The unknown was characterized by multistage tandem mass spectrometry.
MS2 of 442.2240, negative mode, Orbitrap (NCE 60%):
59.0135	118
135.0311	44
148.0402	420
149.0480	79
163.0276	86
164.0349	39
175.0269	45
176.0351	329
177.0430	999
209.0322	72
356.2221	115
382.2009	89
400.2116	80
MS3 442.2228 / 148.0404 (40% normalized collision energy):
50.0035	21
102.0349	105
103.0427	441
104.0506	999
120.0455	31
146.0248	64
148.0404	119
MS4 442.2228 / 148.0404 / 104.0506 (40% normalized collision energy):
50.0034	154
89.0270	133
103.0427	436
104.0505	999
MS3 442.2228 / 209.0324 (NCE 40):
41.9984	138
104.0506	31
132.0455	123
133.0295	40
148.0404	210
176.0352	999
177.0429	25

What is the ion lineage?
C25H32NO6-, minus C17H26O4 gives C8H6NO2-, minus CO2 gives C7H6N-
Question: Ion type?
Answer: [M-H]-
Question: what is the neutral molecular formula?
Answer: C25H33NO6
Question: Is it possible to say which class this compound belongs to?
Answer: Isoindoles and derivatives / Isoindoles
Question: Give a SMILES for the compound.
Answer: CC(=O)OC1CC2(C)C(CCC(C)C23Cc2c(O)cc4c(c2O3)CNC4=O)C(C)(C)C1O
Question: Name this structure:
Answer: Stachyin A
